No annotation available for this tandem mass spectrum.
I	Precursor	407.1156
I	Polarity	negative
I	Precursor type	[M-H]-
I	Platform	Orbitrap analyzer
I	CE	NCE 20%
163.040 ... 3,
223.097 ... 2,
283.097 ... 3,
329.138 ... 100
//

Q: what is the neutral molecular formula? C20H24O7S. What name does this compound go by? Tesaglitazar. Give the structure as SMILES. CCOC(Cc1ccc(OCCc2ccc(OS(C)(=O)=O)cc2)cc1)C(=O)O.
